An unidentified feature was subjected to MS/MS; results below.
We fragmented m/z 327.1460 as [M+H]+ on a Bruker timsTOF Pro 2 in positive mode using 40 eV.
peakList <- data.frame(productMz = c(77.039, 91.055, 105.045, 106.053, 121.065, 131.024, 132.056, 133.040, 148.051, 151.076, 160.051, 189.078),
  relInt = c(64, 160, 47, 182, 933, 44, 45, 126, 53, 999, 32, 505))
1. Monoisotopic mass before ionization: 326.1379
2. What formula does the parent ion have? C17H19N4O3+
3. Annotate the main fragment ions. 189.078 C9H9N4O+, 151.076 C9H11O2+, 121.065 C8H9O+, 106.053 C6H6N2+, 91.055 C7H7+
4. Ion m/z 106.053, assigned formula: C6H6N2+
5. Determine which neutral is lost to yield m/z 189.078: C8H10O2
6. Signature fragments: 121.065 = methoxybenzyl, 91.055 = benzyl/tropylium, 77.039 = phenyl
7. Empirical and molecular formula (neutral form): C17H18N4O3
8. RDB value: 11
9. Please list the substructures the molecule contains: methoxy, aniline nitrogen, benzene ring, pyridine
10. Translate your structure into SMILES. COc1ccc(CNc2cc(-c3nc(C)no3)ccn2)c(OC)c1
